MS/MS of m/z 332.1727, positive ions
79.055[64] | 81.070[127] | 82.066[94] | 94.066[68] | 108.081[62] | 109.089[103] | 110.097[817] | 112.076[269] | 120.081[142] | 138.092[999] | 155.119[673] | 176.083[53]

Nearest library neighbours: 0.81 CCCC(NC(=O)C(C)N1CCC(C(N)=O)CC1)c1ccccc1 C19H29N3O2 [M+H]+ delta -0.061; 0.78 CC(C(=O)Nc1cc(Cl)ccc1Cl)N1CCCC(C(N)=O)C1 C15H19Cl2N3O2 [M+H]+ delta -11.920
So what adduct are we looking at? [M+H]+
Mass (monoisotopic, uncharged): 331.1644
Formula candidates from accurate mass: C16H21N5O3 (+3.0 ppm), C16H21F4N3 (-5.2 ppm), C12H27ClFN3O4 (-6.0 ppm); 34 CHNOPSFCl formulas within 10 ppm
State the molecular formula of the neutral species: C16H21N5O3
Exercise: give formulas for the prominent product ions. 155.119 C8H15N2O+; 138.092 C8H12NO+; 120.081 C8H10N+; 112.076 C6H10NO+; 110.097 C7H12N+
Give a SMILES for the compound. c1c(NC(=O)C(C)N2CCC(C(N)=O)CC2)ccc2[nH]c(=O)[nH]c12
MS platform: Bruker timsTOF Pro 2
Which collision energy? 60 eV
CCS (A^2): 185.4
